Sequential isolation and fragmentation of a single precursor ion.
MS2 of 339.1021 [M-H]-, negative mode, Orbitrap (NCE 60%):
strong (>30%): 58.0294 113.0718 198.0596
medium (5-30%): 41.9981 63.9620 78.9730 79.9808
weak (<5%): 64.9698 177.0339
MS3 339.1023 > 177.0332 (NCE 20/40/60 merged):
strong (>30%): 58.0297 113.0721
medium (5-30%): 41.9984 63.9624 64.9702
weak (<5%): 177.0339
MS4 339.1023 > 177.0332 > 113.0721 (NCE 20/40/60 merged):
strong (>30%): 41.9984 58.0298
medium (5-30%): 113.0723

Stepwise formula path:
C15H19N2O5S- -(C10H10O2)-> C5H9N2O3S- -(O2S)-> C5H9N2O-
Q: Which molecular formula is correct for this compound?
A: C15H20N2O5S
Q: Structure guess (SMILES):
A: CC(C)c1ccc(C(=O)O)cc1S(=O)(=O)N1CCNC(=O)CC1
